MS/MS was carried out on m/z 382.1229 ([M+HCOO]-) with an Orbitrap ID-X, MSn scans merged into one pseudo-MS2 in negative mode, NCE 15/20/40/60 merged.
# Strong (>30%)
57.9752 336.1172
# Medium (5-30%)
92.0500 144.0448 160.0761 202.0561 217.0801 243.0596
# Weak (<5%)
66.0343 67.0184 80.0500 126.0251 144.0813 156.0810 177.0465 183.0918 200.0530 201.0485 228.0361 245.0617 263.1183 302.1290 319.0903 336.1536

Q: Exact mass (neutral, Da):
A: 337.1249
Q: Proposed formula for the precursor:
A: C20H20N3O3S-
Q: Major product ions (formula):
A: 336.1172 C19H18N3OS-, 92.0500 C6H6N-, 57.9752 CNS-
Q: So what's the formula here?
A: C19H19N3OS
Q: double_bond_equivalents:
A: 12
Q: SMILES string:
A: CC1=C(C(=O)Nc2ccccc2)C(c2ccccc2)NC(=S)N1C
